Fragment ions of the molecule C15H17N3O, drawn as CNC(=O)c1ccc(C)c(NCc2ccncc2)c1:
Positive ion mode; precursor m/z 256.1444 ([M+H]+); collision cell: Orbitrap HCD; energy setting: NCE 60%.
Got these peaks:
m/z 58.028: 42 "C2H4NO+"
m/z 65.038: 29
m/z 80.049: 163 "C5H6N+"
m/z 92.049: 210 "C6H6N+"
m/z 93.057: 1000 "C6H7N+"
m/z 105.057: 47 "C7H7N+"
m/z 106.065: 50 "C7H8N+"
m/z 107.073: 85 "C7H9N+"
m/z 134.060: 65 "C8H8NO+"
m/z 180.081: 93 "C13H10N+"
m/z 181.076: 80 "C12H9N2+"
m/z 182.084: 192 "C12H10N2+"
